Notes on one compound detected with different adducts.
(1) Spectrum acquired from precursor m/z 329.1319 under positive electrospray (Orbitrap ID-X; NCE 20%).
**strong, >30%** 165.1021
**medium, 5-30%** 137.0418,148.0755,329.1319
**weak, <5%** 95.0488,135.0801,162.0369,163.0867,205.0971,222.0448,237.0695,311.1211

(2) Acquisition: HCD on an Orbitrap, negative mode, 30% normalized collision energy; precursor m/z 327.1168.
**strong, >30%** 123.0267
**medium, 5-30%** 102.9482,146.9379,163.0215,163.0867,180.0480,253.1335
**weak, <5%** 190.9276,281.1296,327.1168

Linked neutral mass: 328.1246 from 329.1319 as [M+H]+; 328.1241 from 327.1168 as [M-H]-
- Which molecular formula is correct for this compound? C18H20N2O2S
- Major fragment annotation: from the [M-H]- precursor, 180.0480 C9H10NOS-; 163.0867 C9H11N2O-; 163.0215 C9H7OS-; 123.0267 C7H7S-
- SMILES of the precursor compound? COc1cc(C=NNC(=O)CSc2ccccc2C)ccc1C
